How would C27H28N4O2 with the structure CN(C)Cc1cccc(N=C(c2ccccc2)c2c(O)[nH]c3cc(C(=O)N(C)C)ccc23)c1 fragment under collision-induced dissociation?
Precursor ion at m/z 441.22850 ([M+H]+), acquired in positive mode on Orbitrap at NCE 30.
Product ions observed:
strong (>30%): 396.17294 72.04422 [C3H6NO+]
medium (5-30%): 351.11575
